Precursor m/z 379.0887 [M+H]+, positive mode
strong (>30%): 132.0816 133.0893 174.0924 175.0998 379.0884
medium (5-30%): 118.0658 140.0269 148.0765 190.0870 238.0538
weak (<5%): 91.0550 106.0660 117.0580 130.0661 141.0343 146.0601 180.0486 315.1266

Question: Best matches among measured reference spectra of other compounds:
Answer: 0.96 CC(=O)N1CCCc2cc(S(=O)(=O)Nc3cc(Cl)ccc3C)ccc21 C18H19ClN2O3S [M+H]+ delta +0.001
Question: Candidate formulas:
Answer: C10H21Cl2FN6O2S (+1.7 ppm), C18H19ClN2O3S (+2.5 ppm), C13H19N2O9P (-3.7 ppm), C14H21Cl2N4O2P (+9.3 ppm); 166 CHNOPSFCl formulas within 10 ppm
Question: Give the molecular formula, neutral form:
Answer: C18H19ClN2O3S
Question: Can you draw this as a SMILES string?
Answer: CC(=O)N1CCCc2cc(S(=O)(=O)Nc3cccc(Cl)c3C)ccc21
Question: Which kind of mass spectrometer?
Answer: Bruker timsTOF Pro 2
Question: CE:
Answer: stepped 20/40/60 eV
Question: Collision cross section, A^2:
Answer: 184.7
